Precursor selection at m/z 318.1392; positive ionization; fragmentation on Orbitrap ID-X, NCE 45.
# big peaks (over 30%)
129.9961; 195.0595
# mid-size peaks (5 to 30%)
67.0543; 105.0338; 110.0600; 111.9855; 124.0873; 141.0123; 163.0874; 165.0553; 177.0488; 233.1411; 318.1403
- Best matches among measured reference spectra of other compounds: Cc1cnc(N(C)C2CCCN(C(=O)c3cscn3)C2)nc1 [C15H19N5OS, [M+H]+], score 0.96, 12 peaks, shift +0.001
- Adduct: [M+H]+
- Candidate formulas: C7H21ClFN9S (+1.9 ppm), C15H19N5OS (+2.8 ppm), C11H24FNO6S (+3.4 ppm), C9H21F2N5O3S (-4.4 ppm); 20 CHNOPSFCl formulas within 5 ppm
- Proposed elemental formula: C15H19N5OS
- Output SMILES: CN(C)c1cc(N2CCN(C(=O)c3cccs3)CC2)cnn1
